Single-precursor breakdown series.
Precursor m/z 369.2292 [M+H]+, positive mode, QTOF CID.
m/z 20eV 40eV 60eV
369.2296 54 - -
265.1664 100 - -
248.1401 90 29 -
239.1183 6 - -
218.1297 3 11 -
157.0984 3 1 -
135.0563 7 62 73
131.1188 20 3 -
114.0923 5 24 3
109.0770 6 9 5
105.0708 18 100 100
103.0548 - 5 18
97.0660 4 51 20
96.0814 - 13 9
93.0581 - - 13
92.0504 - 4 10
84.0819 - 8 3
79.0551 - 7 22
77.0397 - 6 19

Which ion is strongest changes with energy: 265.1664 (C13H21N4O2+) at the low end, 105.0708 (C8H9+) at the high end.
FRAGMENTS: 265.1664 C13H21N4O2+; 248.1401 C13H18N3O2+; 218.1297 C12H16N3O+; 135.0563 C7H7N2O+; 131.1188 C6H15N2O+; 114.0923 C6H12NO+; 105.0708 C8H9+; 103.0548 C8H7+
FORMULA: C21H28N4O2
SMILES: C(NC(=O)NCC1(NC(C)c2ccccc2)CCOCC1)c1cccnc1
